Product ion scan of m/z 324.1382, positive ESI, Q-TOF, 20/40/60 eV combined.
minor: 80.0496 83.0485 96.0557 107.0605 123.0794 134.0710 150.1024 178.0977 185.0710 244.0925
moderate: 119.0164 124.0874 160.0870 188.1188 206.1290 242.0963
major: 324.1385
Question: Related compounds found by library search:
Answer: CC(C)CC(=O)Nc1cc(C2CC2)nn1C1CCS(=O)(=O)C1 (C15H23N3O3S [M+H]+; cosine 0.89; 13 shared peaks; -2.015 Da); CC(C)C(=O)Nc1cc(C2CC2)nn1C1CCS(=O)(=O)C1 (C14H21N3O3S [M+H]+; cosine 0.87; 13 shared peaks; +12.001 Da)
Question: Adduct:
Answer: [M+H]+
Question: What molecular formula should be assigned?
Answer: C15H21N3O3S
Question: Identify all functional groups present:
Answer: amide, sulfone, pyrazole
Question: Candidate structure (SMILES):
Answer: O=C(Nc1cc(C2CC2)nn1C1CCS(=O)(=O)C1)C1CCC1
